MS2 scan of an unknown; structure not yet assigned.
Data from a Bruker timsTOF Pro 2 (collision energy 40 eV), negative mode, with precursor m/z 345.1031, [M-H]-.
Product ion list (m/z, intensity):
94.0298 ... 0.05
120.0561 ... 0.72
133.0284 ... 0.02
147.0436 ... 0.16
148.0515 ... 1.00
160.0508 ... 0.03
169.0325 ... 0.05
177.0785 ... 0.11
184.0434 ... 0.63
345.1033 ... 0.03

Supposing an [M-H]- ion, M works out to 345.1031 + 1.0073 = 346.1104 Da.
formula_candidates=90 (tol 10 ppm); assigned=C16H18N4O3S; error=+1.2 ppm; rdbe=10
Observed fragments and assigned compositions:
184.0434 C8H10NO2S-, loss of C8H7N3O
177.0785 C8H9N4O-, loss of C8H8O2S
169.0325 C8H9O2S-, loss of C8H8N4O
160.0508 C8H6N3O-, loss of C8H11NO2S
148.0515 C7H6N3O-, loss of C9H11NO2S
120.0561 C6H6N3-, loss of C10H11NO3S
Substructures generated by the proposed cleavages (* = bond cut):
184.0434 *NS(=O)(=O)c1ccc(C)cc1C
177.0785 *NCCc1nnc(-c2ccco2)[nH]1
169.0325 *S(=O)(=O)c1ccc(C)cc1C
160.0508 *CCc1nnc(-c2ccco2)[nH]1
Annotation: Cc1ccc(S(=O)(=O)NCCc2nnc(-c3ccco3)[nH]2)c(C)c1, C16H18N4O3S
